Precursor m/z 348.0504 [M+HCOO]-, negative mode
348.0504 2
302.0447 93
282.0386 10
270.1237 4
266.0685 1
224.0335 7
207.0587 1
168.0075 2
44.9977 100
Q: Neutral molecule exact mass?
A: 303.0534
Q: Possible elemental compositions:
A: C10H14Cl2F3N3 (+1.7 ppm), C11H6FN7O3 (+1.9 ppm), C9H8F3N7S (+2.6 ppm), C10H11ClFN5O3 (-4.1 ppm), C16H8F3NO2 (+4.9 ppm); 32 CHNOPSFCl formulas within 5 ppm
Q: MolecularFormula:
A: C10H11ClFN5O3
Q: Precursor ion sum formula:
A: C11H12ClFN5O5-
Q: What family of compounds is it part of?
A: Nucleosides, nucleotides, and analogues > Purine nucleosides > Purine 2-deoxyribonucleosides
Q: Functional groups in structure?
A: alcohol; imidazole; pyrimidine; aryl chloride
Q: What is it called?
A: Clofarabine
Q: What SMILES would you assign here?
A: Nc1nc(Cl)nc2c1ncn2C1OC(CO)C(O)C1F
Q: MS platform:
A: Orbitrap ID-X
Q: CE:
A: 20% (normalized)
